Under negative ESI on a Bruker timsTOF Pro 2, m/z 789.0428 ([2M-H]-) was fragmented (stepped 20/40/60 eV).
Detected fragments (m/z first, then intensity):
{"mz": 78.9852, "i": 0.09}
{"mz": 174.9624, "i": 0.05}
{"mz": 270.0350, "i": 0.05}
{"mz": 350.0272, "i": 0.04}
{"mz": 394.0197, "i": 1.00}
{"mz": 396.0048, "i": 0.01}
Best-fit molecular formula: C14H18ClNO6S2. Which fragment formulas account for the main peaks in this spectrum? 174.9624 C6H4ClO2S-; 78.9852 CH3O2S-. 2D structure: CS(=O)(=O)CC1CCN(S(=O)(=O)c2ccc(C(=O)O)cc2Cl)CC1.
